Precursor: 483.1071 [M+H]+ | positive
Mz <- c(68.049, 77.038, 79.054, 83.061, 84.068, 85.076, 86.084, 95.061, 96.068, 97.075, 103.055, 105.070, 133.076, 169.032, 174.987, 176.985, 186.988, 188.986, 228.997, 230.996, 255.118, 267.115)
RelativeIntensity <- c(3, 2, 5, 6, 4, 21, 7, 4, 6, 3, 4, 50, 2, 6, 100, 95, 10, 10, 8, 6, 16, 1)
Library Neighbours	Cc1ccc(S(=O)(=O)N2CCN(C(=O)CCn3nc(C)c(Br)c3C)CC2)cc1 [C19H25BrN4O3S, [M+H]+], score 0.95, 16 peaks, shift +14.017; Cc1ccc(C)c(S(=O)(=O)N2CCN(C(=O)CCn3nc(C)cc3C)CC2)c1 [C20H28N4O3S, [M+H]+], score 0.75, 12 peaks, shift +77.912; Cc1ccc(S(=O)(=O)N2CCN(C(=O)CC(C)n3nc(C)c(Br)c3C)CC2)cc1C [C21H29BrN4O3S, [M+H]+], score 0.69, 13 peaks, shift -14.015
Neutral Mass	482.0987
Formula	C20H27BrN4O3S
Smiles	Cc1ccc(S(=O)(=O)N2CCN(C(=O)CCn3nc(C)c(Br)c3C)CC2)cc1C
Instrument	Bruker timsTOF Pro 2
Collision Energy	60 eV
Ccs	199.1
